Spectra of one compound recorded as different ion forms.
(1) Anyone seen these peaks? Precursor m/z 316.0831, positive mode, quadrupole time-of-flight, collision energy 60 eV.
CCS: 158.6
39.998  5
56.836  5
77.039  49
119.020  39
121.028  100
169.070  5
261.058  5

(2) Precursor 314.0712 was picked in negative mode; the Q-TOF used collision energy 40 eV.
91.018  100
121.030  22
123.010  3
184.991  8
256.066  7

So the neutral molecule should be 315.0758 from 316.0831 as [M+H]+, 315.0785 from 314.0712 as [M-H]-.
Based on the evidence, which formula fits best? C13H17NO6S
Assign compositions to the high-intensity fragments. from the [M+H]+ precursor, 121.028 C7H5O2+, 77.039 C6H5+
Compound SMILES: c12cccc(S(=O)(=O)N(CC(=O)O)C(C)CC)c1OCO2
